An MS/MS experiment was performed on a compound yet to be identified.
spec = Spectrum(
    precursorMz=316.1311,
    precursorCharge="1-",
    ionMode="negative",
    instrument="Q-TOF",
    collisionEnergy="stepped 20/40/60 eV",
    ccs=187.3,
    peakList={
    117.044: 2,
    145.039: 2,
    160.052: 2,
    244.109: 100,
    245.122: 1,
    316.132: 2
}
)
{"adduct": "[M-H]-", "neutral_mass": "317.1376", "precursor_ion": "C16H18N3O4-", "fragments": "244.109 C13H14N3O2-", "formula": "C16H19N3O4", "rdbe": "9", "groups": "carboxylic acid, amide, benzene ring, pyrazole", "smiles": "O=C(O)CCN(CC1CCCO1)C(=O)c1ccc2[nH]ncc2c1"}
